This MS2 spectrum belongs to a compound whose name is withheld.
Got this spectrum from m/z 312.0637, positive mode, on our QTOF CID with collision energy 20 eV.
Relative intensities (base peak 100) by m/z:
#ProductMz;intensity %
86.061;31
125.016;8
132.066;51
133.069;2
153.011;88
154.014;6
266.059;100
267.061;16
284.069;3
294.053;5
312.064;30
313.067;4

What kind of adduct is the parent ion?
[M+H]+
Predicted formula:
C14H14ClNO5
Predicted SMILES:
O=C(O)C1COCCN1C(=O)C1Cc2cc(Cl)ccc2O1
